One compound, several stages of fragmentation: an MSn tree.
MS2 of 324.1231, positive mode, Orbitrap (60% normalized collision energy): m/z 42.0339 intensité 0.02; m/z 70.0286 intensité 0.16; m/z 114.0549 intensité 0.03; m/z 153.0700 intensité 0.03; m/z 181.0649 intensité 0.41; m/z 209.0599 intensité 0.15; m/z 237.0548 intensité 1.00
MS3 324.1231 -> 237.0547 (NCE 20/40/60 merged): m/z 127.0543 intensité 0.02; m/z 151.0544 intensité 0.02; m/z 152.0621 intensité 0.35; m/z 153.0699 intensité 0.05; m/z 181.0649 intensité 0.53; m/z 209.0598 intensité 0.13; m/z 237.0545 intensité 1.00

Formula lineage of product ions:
C19H18NO4+ -(C4H9NO)-> C15H9O3+
ADDUCT: [M+H]+
FORMULA: C19H17NO4
CLASS: Phenylpropanoids and polyketides / 2-arylbenzofuran flavonoids
SMILES: O=C(c1c(-c2ccccc2)oc2ccc(O)cc12)N1CCOCC1
